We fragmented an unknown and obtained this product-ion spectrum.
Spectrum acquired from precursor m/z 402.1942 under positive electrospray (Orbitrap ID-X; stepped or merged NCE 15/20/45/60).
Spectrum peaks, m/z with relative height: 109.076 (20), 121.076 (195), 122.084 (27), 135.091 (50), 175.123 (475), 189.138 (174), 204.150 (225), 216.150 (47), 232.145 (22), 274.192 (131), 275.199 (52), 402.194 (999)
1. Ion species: [M+H]+
2. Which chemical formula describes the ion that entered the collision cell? C22H29ClN3O2+
3. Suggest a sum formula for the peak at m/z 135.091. C8H11N2+
4. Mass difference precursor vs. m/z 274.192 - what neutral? C6H5ClO
5. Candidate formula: C22H28ClN3O2
6. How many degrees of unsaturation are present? 10
7. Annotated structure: c1cc(N2CCC(CNC(=O)C(C)(C)Oc3ccc(Cl)cc3)CC2)cc(C)n1
